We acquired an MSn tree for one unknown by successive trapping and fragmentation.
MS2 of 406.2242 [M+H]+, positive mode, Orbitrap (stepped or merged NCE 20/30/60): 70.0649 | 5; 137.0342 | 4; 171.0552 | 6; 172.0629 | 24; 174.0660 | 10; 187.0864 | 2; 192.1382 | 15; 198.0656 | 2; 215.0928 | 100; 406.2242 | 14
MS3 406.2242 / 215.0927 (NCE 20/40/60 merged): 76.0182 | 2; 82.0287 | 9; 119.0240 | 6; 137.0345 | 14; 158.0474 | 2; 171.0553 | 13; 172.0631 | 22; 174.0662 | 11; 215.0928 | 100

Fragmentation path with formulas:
C23H28N5O2+, minus C12H17NO gives C11H11N4O+
1. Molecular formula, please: C23H27N5O2
2. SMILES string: COc1cccc(CC2CCCN2C(=O)Nc2ccc(-n3nc(C)cc3C)nc2)c1
